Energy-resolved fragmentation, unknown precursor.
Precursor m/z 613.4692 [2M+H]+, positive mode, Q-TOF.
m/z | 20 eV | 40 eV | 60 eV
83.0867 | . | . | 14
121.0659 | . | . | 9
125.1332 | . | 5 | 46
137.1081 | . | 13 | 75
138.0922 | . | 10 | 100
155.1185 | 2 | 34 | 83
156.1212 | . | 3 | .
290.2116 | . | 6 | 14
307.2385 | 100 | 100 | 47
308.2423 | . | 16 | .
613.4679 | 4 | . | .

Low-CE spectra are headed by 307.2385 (C18H31N2O2+); high-CE spectra are headed by 138.0922 (C8H12NO+).
{"fragments": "307.2385 C18H31N2O2+; 290.2116 C18H28NO2+; 155.1185 C8H15N2O+; 138.0922 C8H12NO+; 137.1081 C8H13N2+; 125.1332 C9H17+; 83.0867 C6H11+", "formula": "C18H30N2O2", "smiles": "CC1CC(C(=O)NC2CCC(=O)NC2C2CC2)CC(C)(C)C1"}
